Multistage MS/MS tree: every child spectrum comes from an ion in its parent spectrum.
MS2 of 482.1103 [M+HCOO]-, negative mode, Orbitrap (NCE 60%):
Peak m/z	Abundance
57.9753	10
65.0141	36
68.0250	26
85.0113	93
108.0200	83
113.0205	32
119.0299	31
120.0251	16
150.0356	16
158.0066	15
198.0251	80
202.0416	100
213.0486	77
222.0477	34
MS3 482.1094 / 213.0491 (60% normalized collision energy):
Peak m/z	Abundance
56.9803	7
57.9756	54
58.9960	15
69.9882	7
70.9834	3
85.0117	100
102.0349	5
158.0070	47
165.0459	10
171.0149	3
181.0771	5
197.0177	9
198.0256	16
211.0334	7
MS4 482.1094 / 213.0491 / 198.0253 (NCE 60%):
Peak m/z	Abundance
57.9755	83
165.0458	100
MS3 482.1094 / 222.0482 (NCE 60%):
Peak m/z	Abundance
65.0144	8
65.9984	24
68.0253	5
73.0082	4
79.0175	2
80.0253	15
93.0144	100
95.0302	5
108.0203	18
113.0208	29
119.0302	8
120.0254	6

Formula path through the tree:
C23H18F2N5O3S-, minus C11H9F2N3O3 gives C12H9N2S-, minus CH3 gives C11H6N2S-
C23H18F2N5O3S-, minus C13H12N2O2S gives C10H6F2N3O-
Provide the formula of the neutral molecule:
C22H17F2N5OS
Class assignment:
Benzenoids > Benzene and substituted derivatives > Phenylpropanes
Annotation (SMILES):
CC(c1nc(-c2ccc(C#N)cc2)cs1)C(O)(Cn1cncn1)c1ccc(F)cc1F
Q: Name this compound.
Ravuconazole
